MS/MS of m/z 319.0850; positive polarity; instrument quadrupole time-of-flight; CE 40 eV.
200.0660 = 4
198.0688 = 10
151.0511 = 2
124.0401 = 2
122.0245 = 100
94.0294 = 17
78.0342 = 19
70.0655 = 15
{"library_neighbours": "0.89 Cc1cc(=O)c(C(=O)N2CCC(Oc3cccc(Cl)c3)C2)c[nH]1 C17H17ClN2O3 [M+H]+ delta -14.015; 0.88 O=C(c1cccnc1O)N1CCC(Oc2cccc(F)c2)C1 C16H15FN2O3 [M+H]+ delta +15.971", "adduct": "[M+H]+", "formula": "C16H15ClN2O3", "fragments": "122.0245 C6H4NO2+; 94.0294 C5H4NO+; 78.0342 C5H4N+", "smiles": "O=C(c1ccncc1O)N1CCC(Oc2cccc(Cl)c2)C1"}
